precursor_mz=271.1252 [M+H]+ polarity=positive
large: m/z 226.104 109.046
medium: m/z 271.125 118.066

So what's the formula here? C16H15FN2O. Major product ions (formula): 226.104 C15H13FN+; 109.046 C7H6F+. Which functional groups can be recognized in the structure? amide; aniline nitrogen; benzene ring; aryl fluoride. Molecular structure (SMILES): NC(=O)C1Cc2ccccc2N1Cc1ccc(F)cc1. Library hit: (2S)-1-[(4-fluorophenyl)methyl]-2,3-dihydro-1H-indole-2-carboxamide. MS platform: Bruker timsTOF Pro 2. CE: 20 eV. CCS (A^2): 159.2.
